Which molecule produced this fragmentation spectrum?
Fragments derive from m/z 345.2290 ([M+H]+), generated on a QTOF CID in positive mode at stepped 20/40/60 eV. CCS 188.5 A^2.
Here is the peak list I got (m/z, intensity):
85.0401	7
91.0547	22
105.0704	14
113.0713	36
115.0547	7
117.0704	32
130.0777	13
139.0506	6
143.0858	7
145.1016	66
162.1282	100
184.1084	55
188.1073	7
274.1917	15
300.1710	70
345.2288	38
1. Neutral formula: C19H28N4O2
2. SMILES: c12ccccc1C(C)(C)CN(C(=O)NC1CCN(C(=O)NCC)C1)C2
